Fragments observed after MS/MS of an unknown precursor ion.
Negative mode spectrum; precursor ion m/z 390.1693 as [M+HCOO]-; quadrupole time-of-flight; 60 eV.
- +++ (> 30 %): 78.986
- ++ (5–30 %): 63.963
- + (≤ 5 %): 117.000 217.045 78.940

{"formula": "C15H27N3O4S", "groups": "sulfone, tertiary amine, urea, piperidine, morpholine", "smiles": "O=C(NC1CCS(=O)(=O)C1)N1CCCC(CN2CCOCC2)C1"}
